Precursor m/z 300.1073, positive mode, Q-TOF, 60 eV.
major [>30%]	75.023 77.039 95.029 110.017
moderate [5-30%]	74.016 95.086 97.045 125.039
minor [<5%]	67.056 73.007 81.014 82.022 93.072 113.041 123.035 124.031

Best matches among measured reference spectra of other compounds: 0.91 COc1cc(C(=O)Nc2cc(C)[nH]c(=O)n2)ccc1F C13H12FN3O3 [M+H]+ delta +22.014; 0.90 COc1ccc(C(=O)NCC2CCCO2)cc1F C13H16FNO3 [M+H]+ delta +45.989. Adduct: [M+H-H2O]+. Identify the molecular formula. C14H20FNO4S. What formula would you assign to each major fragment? 110.017 C6H3FO+, 95.029 C6H4F+, 77.039 C6H5+. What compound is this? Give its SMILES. c1(F)ccc(S(=O)(=O)NCC2CCCCC2O)cc1OC.
